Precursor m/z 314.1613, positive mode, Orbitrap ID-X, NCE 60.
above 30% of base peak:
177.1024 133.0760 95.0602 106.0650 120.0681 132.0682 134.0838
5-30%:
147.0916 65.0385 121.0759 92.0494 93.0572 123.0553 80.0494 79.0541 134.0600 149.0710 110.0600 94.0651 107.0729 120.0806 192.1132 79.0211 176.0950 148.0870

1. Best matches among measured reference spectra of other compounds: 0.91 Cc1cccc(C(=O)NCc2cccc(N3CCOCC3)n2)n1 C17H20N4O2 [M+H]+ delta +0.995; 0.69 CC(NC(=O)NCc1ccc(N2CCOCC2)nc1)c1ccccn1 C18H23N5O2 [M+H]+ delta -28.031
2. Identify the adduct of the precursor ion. [M+H]+
3. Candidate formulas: C16H19N5O2 (+0.5 ppm), C13H23ClF3N3 (+2.4 ppm), C14H24N3O3P (-4.8 ppm); 13 CHNOPSFCl formulas within 5 ppm
4. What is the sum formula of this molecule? C16H19N5O2
5. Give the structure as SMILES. Cc1cc(C(=O)NCc2cccc(N3CCOCC3)n2)cnn1
